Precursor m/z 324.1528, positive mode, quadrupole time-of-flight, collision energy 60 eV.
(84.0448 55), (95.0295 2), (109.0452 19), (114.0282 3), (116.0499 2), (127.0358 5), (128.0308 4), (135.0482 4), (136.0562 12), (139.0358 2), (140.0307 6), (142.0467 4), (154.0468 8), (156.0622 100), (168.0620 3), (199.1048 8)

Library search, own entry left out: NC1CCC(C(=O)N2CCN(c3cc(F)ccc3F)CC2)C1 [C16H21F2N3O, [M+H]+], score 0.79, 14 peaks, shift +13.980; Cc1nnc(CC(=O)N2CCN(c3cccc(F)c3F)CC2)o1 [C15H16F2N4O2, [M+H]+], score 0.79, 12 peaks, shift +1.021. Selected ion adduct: [M+H]+. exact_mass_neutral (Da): 323.1445. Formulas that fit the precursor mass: C11H22F5N3S (+0.2 ppm), C11H17N9O3 (+0.3 ppm), C16H19F2N3O2 (+3.1 ppm), C13H23F2N3O2S (-7.4 ppm); 34 CHNOPSFCl formulas within 10 ppm. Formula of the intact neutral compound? C16H19F2N3O2. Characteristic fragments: 109.0452 = fluorobenzyl. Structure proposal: O=C1CCC(CC(=O)N2CCN(c3cccc(F)c3F)CC2)N1. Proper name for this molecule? 5-{2-[4-(2,3-difluorophenyl)piperazin-1-yl]-2-oxoethyl}pyrrolidin-2-one.
